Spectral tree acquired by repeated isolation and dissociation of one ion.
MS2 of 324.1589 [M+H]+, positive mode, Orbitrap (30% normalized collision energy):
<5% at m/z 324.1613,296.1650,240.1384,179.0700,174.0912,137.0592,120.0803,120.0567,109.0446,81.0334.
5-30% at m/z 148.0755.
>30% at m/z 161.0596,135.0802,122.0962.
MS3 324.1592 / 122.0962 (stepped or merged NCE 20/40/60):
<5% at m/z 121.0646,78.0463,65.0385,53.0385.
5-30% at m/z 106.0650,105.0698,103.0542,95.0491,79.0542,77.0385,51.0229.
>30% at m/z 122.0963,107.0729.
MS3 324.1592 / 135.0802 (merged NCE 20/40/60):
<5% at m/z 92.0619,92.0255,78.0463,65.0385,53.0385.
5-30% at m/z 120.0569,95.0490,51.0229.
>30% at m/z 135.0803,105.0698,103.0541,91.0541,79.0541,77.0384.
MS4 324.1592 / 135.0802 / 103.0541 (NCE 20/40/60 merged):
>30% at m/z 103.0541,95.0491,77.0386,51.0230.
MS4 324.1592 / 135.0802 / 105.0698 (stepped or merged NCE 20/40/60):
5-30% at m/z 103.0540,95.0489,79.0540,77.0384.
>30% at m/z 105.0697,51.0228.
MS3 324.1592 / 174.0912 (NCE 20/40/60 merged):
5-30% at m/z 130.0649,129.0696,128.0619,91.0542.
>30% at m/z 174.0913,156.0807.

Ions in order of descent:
C20H22NO3+, minus C12H10O3 gives C8H12N+
C20H22NO3+, minus C11H11NO2 gives C9H11O+, minus CH4O gives C8H7+
C20H22NO3+, minus C11H11NO2 gives C9H11O+, minus CH2O gives C8H9+
C20H22NO3+, minus C9H10O2 gives C11H12NO+
Elemental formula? C20H21NO3. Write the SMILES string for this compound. COc1ccc(C2CC(=O)N(c3ccc(C)cc3C)C(=O)C2)cc1.
